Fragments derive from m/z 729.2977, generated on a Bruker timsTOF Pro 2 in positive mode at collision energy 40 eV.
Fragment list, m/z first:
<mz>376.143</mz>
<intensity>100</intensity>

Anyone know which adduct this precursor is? [2M+Na]+
Formula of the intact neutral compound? C20H20FN3O2
The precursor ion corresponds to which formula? C40H40F2N6NaO4+
